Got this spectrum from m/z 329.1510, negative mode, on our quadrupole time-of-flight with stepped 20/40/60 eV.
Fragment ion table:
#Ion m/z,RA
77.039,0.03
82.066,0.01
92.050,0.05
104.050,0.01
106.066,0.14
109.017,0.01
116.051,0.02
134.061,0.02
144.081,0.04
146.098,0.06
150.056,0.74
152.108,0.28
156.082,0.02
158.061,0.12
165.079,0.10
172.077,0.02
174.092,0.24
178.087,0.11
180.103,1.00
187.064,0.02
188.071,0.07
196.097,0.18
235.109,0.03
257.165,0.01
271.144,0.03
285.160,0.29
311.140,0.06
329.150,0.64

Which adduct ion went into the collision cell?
[M-H]-
Suggest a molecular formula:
C18H22N2O4
Best-matching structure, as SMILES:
N1(C2CCCC2)CC(C(=O)N(CC(=O)O)c2ccccc2)CC1=O
What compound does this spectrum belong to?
2-[1-(1-cyclopentyl-5-oxopyrrolidin-3-yl)-N-phenylformamido]acetic acid
